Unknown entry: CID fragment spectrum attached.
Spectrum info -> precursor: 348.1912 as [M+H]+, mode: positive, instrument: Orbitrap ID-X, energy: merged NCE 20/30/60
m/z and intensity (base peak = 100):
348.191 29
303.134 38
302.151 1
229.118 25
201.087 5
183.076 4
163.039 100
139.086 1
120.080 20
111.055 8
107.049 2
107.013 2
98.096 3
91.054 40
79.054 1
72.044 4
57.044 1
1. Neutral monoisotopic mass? 347.1845
2. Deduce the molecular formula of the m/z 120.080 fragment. C8H10N+
3. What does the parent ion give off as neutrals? C2H7N (dimethylamine or ethylamine) to 303.134
4. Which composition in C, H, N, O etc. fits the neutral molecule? C18H25N3O4
5. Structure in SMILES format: CN(C)C(=O)N1CCC(CNC(=O)c2cccc3c2OCCO3)CC1
